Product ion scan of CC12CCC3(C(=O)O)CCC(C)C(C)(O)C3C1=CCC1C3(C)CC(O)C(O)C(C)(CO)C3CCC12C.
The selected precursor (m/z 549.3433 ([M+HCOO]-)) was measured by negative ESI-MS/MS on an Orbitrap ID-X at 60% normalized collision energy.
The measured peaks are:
+++ [above 30% of base peak] at m/z 485.326 [C30H45O5-]; 453.300 [C29H41O4-]; 443.314 [C28H43O4-]; 409.309 [C28H41O2-]; 71.050 [C4H7O-].
